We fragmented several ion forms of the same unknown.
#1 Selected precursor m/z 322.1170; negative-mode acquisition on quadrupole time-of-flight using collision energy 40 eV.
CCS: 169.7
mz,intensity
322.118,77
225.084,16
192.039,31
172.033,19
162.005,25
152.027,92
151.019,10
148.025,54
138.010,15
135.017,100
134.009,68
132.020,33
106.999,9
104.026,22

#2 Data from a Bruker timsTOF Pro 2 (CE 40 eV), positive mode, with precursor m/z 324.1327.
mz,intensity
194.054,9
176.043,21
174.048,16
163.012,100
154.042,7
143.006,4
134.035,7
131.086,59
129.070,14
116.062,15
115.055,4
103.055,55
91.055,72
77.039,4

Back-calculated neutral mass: 323.1243 from 322.1170 as [M-H]-; 323.1254 from 324.1327 as [M+H]+.
- Molecular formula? C16H16F3N3O
- Fragment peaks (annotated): from the [M-H]- precursor, 192.039 C6H5F3N3O-; 162.005 C5HF3N2O-; 152.027 C6H3FN3O-; 135.017 C4H2F3N2-; 134.009 C4HF3N2-
- Tentative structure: CN(CC1(c2ccccc2)CC1)C(=O)c1nc[nH]c1C(F)(F)F
